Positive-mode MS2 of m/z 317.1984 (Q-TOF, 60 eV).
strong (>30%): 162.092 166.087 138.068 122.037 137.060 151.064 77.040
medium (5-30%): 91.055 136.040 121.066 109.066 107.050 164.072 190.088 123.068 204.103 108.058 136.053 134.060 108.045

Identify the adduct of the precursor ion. [M+H]+
Neutral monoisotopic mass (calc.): 316.1899
Composition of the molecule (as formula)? C17H24N4O2
Identify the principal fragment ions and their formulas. 166.087 C9H12NO2+; 162.092 C10H12NO+; 137.060 C8H9O2+; 91.055 C7H7+; 77.040 C6H5+
Groups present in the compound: methoxy, secondary amine, aniline nitrogen, benzene ring, piperidine, pyrazole
In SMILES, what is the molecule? COc1cc(OC)cc(N2CCC(NCc3cc[nH]n3)CC2)c1
